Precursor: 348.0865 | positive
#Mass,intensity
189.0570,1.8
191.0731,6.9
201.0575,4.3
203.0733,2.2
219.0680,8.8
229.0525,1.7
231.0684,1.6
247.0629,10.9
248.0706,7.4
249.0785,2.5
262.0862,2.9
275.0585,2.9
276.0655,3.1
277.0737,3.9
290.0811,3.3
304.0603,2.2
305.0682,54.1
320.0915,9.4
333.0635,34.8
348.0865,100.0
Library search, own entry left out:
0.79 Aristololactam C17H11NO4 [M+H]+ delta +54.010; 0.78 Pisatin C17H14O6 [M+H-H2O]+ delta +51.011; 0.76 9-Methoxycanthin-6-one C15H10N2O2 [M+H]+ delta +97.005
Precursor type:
[M+H]+
Formulas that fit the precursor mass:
C18H15F2NO2S (+0.2 ppm), C20H13NO5 (-0.4 ppm), C10H11F2N7O5 (+0.7 ppm), C11H15FN5O5P (-0.7 ppm), C9H15F2N3O9 (+4.6 ppm); 47 CHNOPSFCl formulas within 5 ppm
Top-ranked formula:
C20H13NO5
Identify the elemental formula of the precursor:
C20H14NO5+
What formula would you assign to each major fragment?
333.0635 C19H11NO5+; 320.0915 C19H14NO4+; 305.0682 C18H11NO4+; 290.0811 C18H12NO3+; 277.0737 C17H11NO3+; 276.0655 C17H10NO3+
So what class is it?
Quinolines and derivatives
Which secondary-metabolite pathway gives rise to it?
Alkaloids / Tyrosine alkaloids / Isoquinoline alkaloids
Notes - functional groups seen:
benzene ring; pyridine
Name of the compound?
Hydroxysanguinarine
SMILES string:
c12ccc3c4ccc5c(c4c(=O)n(C)c3c1cc1c(c2)OCO1)OCO5
Natural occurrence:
Fumaria vaillantii, Fumaria parviflora, Fumaria indica, Chelidonium majus and 12 more
MS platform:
Orbitrap ID-X, MSn scans merged into one pseudo-MS2
Collision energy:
stepped or merged NCE 20/40/45/60
